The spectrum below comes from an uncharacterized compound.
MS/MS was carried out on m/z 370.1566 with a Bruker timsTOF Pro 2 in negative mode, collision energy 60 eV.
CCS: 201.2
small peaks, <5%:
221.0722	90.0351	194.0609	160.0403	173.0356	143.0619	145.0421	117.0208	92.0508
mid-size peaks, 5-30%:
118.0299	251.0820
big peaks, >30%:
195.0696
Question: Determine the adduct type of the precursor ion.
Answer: [M-H]-
Question: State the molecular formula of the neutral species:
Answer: C23H21N3O2
Question: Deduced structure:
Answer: O=C(Nc1ccc(C(=O)N2CCCC2c2cccnc2)cc1)c1ccccc1
